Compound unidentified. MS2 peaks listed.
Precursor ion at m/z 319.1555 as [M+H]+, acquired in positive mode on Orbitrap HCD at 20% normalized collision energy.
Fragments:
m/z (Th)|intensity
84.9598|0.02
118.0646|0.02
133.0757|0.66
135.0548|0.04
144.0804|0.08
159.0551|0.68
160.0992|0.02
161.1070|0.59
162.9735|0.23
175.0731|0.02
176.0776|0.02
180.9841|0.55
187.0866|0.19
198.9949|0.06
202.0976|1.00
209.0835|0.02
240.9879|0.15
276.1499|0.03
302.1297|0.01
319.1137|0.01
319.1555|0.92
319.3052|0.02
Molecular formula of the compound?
C19H18N4O
2D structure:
O=C(NCCn1ccc2ccccc21)Nc1c[nH]c2ccccc12
